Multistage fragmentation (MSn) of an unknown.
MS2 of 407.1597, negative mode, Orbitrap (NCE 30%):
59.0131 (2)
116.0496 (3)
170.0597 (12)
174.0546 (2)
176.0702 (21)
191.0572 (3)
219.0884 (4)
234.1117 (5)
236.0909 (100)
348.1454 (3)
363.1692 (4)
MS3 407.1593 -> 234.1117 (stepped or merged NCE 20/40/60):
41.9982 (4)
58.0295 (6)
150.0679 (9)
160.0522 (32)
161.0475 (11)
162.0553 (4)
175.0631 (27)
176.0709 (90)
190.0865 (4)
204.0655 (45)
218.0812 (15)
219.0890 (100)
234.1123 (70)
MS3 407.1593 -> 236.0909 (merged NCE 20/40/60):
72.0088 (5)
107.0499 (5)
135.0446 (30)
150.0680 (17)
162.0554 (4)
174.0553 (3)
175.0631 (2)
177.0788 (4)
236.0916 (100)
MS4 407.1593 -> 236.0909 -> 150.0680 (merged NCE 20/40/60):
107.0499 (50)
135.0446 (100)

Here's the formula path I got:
C23H23N2O5- -(C10H7NO2)-> C13H16NO3-
What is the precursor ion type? [M-H]-. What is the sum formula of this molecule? C23H24N2O5. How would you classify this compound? Tryptamines and derivatives. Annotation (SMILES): COc1cc2c(cc1OC)CN(C(=O)CCc1c[nH]c3ccccc13)C(C(=O)O)C2.
